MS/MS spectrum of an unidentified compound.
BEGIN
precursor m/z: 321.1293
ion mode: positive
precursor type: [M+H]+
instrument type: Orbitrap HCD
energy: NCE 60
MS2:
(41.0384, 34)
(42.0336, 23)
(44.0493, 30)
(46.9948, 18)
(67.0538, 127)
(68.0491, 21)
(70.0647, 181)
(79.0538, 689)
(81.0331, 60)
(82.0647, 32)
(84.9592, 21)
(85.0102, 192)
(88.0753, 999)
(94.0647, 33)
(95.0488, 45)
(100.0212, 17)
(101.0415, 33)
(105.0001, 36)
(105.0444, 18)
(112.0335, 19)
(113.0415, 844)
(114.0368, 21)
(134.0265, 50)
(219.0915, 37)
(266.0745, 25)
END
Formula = C13H24N2O3S2
Smiles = O=S(=O)(NCC1(N2CCOCC2)CCSCC1)C1CC1
